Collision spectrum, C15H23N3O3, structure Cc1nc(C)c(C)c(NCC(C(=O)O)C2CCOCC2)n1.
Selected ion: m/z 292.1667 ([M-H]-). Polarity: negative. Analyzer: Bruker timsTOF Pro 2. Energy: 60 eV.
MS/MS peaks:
95.062[23.6]|119.061[5.9] (C7H7N2-)
120.056[3.1] (C6H6N3-)|136.088[100.0] (C7H10N3-)
